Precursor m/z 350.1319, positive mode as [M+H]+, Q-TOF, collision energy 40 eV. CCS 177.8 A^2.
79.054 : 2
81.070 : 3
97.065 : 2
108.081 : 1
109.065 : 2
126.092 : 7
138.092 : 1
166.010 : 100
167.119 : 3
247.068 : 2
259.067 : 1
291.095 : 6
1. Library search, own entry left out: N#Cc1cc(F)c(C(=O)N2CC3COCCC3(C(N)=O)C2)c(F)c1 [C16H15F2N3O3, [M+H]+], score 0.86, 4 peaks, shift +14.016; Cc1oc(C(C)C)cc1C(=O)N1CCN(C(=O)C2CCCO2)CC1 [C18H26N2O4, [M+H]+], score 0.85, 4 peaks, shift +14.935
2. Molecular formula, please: C17H17F2N3O3
3. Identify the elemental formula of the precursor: C17H18F2N3O3+
4. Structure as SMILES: N(C)C(=O)C12CCOCC1CN(C(=O)c1c(F)cc(C#N)cc1F)C2
5. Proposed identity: (3aR,7aR)-2-(4-cyano-2,6-difluorobenzoyl)-N-methyl-octahydropyrano[3,4-c]pyrrole-7a-carboxamide
